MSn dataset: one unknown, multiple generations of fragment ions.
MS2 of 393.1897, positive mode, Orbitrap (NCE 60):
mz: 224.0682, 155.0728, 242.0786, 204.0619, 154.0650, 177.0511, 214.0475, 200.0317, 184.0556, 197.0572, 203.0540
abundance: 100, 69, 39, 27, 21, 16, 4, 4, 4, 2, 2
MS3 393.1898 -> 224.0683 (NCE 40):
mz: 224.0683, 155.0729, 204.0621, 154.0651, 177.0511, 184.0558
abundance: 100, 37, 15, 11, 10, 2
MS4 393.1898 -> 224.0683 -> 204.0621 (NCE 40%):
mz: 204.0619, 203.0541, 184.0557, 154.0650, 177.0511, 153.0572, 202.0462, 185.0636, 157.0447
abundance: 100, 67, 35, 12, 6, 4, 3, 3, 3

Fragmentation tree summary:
C20H24F3N4O+ -(C8H15N3O)-> C12H9F3N+ -(FH)-> C12H8F2N+
Adduct: [M+H]+
Formula: C20H23F3N4O
Smiles: O=C(c1ccc(C(F)(F)F)cc1N1CCCC1)N1CCC(c2cn[nH]c2)CC1
